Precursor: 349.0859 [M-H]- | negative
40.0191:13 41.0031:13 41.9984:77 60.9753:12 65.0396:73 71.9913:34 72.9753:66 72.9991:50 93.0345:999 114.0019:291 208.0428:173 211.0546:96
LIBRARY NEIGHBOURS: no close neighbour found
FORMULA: C16H18N2O5S
PRECURSOR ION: C16H17N2O5S-
FRAGMENTS: 208.0428 C10H10NO2S-, 114.0019 C4H4NOS-, 93.0345 C6H5O-
NP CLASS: Amino acids and Peptides / β-lactams / Penicillins
GROUPS: carboxylic acid, amide, lactam, thioether, benzene ring
SMILES: CC1(C)SC2C(NC(=O)COc3ccccc3)C(=O)N2C1C(=O)O
NAME: penicillin v
REPORTED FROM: Sarocladium strictum
INSTRUMENT: Orbitrap ID-X, MSn scans merged into one pseudo-MS2
COLLISION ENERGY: merged NCE 15/20/40/60
